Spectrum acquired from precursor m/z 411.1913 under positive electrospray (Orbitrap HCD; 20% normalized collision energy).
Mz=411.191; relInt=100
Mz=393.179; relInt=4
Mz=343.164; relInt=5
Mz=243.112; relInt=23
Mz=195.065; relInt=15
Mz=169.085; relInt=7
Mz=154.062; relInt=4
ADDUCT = [M+H]+
FORMULA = C23H26N2O5
SMILES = COc1cc(C(=O)Nc2ccc3c(c2)N(C(=O)C2CC2)CCC3)cc(OC)c1OC
